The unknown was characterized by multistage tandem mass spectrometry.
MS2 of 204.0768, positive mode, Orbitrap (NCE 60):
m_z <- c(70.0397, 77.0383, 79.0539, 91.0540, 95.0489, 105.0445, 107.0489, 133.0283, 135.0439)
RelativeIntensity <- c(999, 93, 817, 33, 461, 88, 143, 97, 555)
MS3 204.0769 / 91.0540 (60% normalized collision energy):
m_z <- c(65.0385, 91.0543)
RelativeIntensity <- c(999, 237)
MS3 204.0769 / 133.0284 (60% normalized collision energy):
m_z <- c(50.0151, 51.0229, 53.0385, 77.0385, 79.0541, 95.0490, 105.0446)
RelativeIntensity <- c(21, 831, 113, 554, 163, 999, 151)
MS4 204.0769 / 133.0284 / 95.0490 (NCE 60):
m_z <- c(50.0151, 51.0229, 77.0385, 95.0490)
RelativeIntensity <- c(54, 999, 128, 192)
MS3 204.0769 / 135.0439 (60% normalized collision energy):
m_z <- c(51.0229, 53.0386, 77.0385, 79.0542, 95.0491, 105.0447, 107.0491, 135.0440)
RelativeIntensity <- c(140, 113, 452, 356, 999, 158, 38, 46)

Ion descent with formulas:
C10H10N3O2+, minus C3H3N3O2 gives C7H7+
C10H10N3O2+, minus C2H5N3 gives C8H5O2+
C10H10N3O2+, minus C2H3N3 gives C8H7O2+
Identify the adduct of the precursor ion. [M+H]+
Identify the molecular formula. C10H9N3O2
Elucidated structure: O=C(O)c1ccccc1Cn1cncn1
